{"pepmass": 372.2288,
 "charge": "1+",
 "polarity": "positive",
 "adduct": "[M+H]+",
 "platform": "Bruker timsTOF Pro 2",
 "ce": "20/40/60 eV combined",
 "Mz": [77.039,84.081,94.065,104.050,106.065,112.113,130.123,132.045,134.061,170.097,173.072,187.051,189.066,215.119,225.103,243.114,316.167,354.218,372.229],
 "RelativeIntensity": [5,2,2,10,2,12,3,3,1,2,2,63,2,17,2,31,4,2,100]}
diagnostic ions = 77.039 = phenyl
formula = C21H29N3O3
groups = amide; alcohol; benzene ring; piperidine; pyrazole
smiles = n1(-c2ccccc2)cc(OCC(C)C)c(C(=O)N2CCCCC2CCO)n1
